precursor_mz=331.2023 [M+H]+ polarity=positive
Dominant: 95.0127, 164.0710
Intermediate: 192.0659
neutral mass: 330.1943
candidate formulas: C19H26N2O3 (+2.1 ppm), C9H27FN8O2S (-3.5 ppm), C16H27F5O (-9.6 ppm); 25 CHNOPSFCl formulas within 10 ppm
formula: C19H26N2O3
fragments: 192.0659 C10H10NO3+; 164.0710 C9H10NO2+; 95.0127 C5H3O2+
rdbe: 8
smiles: O=C(NC1CC1C1CCCCC1)C1CCCN1C(=O)c1ccco1
name: N-(2-cyclohexylcyclopropyl)-1-(furan-2-carbonyl)pyrrolidine-2-carboxamide
instrument: Bruker timsTOF Pro 2
collision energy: 20/40/60 eV combined
ccs: 187.7
